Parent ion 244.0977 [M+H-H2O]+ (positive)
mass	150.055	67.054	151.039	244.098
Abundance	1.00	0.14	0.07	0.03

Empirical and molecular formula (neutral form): C14H15NO4
Major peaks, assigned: 151.039 C8H7O3+, 150.055 C8H8NO2+, 67.054 C5H7+
Detected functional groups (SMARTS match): carboxylic acid, amide, methoxy, benzene ring
Putative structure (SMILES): COc1cc(NC(=O)C2CC=CC2)ccc1C(=O)O
Molecule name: 4-(cyclopent-3-ene-1-amido)-2-methoxybenzoic acid
MS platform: Orbitrap ID-X
Which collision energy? 30% (normalized)
